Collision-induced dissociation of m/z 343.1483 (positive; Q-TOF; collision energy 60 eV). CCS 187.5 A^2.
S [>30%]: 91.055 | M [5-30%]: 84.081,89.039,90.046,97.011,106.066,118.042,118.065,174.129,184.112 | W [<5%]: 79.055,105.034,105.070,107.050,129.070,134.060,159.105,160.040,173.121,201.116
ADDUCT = [M+H]+
CANDIDATE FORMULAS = C15H25ClF2O4 (+0.2 ppm), C27H18 (+0.5 ppm), C19H22N2O2S (+2.4 ppm); 65 CHNOPSFCl formulas within 10 ppm
FORMULA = C19H22N2O2S
NAME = N-{[4-(piperidine-1-carbonyl)phenyl]methyl}-2-(thiophen-3-yl)acetamide
SMILES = O=C(Cc1ccsc1)NCc1ccc(C(=O)N2CCCCC2)cc1
